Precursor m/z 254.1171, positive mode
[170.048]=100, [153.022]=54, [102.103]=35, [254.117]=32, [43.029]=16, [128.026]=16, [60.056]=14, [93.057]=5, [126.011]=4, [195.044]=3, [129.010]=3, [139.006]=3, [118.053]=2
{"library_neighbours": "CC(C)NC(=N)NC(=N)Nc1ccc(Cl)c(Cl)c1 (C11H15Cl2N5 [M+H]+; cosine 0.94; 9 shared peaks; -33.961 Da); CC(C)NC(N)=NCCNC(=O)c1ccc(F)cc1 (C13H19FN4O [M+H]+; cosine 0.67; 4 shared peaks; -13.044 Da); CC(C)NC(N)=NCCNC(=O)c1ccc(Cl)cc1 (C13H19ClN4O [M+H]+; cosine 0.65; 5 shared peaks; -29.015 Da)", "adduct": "[M+H]+", "formula": "C11H16ClN5", "fragments": "195.044 C8H8ClN4+, 170.048 C7H9ClN3+, 153.022 C7H6ClN2+, 128.026 C6H7ClN+, 126.011 C6H5ClN+, 93.057 C6H7N+, 60.056 CH6N3+, 43.029 CH3N2+", "smiles": "CC(C)N=C(N)N=C(N)Nc1ccc(Cl)cc1", "name": "chlorguanide", "instrument": "Orbitrap ID-X", "collision_energy": "merged NCE 20/30/60"}
